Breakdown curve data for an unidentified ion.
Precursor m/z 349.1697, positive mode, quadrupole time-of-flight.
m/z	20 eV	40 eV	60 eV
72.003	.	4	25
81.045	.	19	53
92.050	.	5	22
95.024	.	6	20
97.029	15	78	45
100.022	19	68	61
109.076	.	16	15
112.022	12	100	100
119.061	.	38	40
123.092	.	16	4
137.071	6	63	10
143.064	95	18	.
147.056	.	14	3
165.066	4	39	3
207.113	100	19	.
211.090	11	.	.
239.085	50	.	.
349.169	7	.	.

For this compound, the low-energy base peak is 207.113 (C11H15N2O2+) and the high-energy base peak is 112.022 (C5H6NS+).
1. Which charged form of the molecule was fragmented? [M+H]+
2. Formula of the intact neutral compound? C17H24N4O2S
3. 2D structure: Cc1csc(CN(C)C(=O)C2CCOC2c2cnn(C(C)C)c2)n1
